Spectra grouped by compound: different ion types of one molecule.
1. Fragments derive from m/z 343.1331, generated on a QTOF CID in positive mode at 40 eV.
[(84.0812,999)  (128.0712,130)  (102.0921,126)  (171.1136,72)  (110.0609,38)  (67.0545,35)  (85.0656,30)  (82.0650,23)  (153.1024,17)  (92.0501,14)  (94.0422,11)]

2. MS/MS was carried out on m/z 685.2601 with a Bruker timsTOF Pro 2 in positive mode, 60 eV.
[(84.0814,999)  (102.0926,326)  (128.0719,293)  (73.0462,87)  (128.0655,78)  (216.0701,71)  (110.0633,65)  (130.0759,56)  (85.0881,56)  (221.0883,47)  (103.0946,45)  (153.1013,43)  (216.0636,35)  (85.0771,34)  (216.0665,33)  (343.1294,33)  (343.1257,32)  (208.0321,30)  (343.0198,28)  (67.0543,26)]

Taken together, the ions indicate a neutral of 342.1258 from 343.1331 as [M+H]+, 342.1264 from 685.2601 as [2M+H]+.
Formula	C15H22N2O5S
Fragments	from the [M+H]+ precursor, 171.1136 C8H15N2O2+, 128.0712 C6H10NO2+, 110.0609 C6H8NO+, 102.0921 C5H12NO+, 84.0812 C5H10N+
Smiles	C(CNC(=O)N1CCCC(O)C1)Oc1ccc(S(C)(=O)=O)cc1
